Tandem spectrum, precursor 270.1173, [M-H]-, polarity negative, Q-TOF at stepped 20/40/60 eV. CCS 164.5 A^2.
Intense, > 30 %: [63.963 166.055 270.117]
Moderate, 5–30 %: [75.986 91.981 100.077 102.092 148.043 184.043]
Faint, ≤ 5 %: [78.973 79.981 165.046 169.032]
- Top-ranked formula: C13H21NO3S
- Structure, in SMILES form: CCCC(O)CNS(=O)(=O)Cc1ccccc1C
